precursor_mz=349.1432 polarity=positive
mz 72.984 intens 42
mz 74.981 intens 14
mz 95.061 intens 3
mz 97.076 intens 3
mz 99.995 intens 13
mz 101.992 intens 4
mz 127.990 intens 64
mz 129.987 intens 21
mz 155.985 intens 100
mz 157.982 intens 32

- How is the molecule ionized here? [M+H]+
- Mass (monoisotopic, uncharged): 348.1353
- Top-ranked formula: C17H21ClN4O2
- Fragment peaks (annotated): 155.985 C6H3ClNO2+; 127.990 C5H3ClNO+; 99.995 C4H3ClN+
- Resolved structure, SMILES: c1(C)cc(C2CCCN(C(=O)c3cnc(OCC)c(Cl)c3)C2)n[nH]1
- Give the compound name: 3-chloro-2-ethoxy-5-[3-(5-methyl-1H-pyrazol-3-yl)piperidine-1-carbonyl]pyridine
- Instrument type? Bruker timsTOF Pro 2
- CE: 60 eV
- CCS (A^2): 187.7
